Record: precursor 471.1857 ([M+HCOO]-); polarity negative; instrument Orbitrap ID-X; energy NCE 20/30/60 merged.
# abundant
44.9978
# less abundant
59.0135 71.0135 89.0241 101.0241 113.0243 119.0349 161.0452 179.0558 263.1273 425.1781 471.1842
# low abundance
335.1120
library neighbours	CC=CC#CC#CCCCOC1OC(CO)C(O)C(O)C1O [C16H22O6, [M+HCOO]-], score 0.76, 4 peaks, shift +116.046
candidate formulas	C19H36Cl2N2O2S (+0.1 ppm), C17H32ClFN4O3S (+1.7 ppm), C17H31F5O4S (+2.8 ppm), C21H30O9 (-3.5 ppm); 74 CHNOPSFCl formulas within 5 ppm
formula	C21H30O9
fragments	263.1273 C15H19O4-, 89.0241 C3H5O3-, 71.0135 C3H3O2-, 59.0135 C2H3O2-, 44.9978 CHO2-
diagnostic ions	113.0243 = hexuronic-acid or hexose ring fragment, 59.0135 = acetate or sugar cross-ring ion
np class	Terpenoids; Sesquiterpenoids; Guaiane sesquiterpenoids
smiles	C=C1C(=O)OC2C1CCC(C)(O)C1CC(OC3OC(CO)C(O)C(O)C3O)C(=C)C21
reported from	Ixeris repens, Taraxacum platycarpum and 6 more
